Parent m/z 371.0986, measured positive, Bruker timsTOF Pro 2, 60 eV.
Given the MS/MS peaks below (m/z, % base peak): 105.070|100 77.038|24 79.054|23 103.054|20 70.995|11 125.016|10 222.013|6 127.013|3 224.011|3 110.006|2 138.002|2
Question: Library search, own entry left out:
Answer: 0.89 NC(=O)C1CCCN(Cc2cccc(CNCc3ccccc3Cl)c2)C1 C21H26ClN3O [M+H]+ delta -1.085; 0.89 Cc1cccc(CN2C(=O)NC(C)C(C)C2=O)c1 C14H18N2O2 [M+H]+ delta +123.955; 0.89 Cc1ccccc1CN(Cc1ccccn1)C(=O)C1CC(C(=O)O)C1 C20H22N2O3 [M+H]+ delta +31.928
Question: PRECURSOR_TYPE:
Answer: [M+H]+
Question: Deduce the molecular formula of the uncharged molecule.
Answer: C20H19ClN2OS
Question: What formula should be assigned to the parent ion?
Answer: C20H20ClN2OS+
Question: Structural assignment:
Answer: CC(NC(=O)Cc1csc(Cc2cccc(Cl)c2)n1)c1ccccc1
